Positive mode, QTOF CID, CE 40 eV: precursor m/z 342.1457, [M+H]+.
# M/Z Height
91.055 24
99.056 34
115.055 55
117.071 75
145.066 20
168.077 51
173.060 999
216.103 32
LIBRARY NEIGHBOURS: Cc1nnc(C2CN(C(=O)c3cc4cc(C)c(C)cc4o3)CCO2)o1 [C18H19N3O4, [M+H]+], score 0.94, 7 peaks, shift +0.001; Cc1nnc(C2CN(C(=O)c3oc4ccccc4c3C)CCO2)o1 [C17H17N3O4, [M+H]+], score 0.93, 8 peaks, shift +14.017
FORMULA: C18H19N3O4
PRECURSOR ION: C18H20N3O4+
FRAGMENTS: 173.060 C11H9O2+, 117.071 C9H9+, 115.055 C9H7+
SMILES: c12oc(C(=O)N3CCOC(c4nnc(C)o4)C3)c(C)c1cccc2C
